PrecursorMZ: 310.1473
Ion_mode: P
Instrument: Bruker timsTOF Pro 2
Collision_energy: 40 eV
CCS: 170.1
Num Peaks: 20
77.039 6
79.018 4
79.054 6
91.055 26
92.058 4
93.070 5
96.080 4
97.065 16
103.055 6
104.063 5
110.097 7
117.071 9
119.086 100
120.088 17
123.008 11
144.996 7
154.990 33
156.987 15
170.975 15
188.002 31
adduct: [M+H-H2O]+
formula: C16H25NO4S
diagnostic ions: 77.039 = phenyl
rdbe: 5
groups: alcohol; sulfonamide; benzene ring
smiles: Cc1cc(C)c(S(=O)(=O)N(C)CC2(O)CCOCC2)c(C)c1
